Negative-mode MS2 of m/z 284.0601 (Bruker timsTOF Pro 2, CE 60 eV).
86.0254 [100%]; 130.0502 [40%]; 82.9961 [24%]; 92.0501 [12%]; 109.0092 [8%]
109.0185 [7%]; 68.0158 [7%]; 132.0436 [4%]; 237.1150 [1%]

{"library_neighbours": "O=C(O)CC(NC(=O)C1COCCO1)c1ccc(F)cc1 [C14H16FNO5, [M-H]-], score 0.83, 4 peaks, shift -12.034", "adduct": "[M-H]-", "neutral_mass": "285.0671", "formula": "C12H15NO5S", "precursor_ion": "C12H14NO5S-", "smiles": "O=C(O)CC(NC(=O)C1COCCO1)c1cccs1"}
